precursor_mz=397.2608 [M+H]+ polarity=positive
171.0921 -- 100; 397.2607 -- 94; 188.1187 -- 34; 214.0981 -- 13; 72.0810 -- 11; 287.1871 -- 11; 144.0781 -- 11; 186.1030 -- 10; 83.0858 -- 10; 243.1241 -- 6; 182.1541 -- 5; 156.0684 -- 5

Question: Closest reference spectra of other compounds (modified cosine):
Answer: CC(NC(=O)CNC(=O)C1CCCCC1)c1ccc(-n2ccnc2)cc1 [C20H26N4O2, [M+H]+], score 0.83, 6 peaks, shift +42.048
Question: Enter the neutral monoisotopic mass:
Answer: 396.2525
Question: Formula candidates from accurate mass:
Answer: C23H32N4O2 (+2.5 ppm), C18H32F4N4O (+5.8 ppm), C13H36N10S2 (-7.7 ppm); 44 CHNOPSFCl formulas within 10 ppm
Question: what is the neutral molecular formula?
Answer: C23H32N4O2
Question: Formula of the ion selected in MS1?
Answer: C23H33N4O2+
Question: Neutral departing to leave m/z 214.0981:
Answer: C11H21NO
Question: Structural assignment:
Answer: CC(NC(=O)C(NC(=O)C1CCCCC1)C(C)C)c1ccc(-n2ccnc2)cc1
Question: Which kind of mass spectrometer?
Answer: Bruker timsTOF Pro 2
Question: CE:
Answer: 20/40/60 eV combined
Question: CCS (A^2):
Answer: 210.5
